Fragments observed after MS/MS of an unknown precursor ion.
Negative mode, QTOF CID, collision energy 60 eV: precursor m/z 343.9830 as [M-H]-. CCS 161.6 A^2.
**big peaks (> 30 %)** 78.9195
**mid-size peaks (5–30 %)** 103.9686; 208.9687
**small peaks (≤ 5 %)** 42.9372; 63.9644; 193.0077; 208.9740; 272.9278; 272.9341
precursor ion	C10H11BrN5O2S-
fragments	78.9195 Br-
formula	C10H12BrN5O2S
groups	sulfonamide, benzene ring, aryl bromide
smiles	Cc1c(Br)cccc1S(=O)(=O)NCc1nnn(C)n1
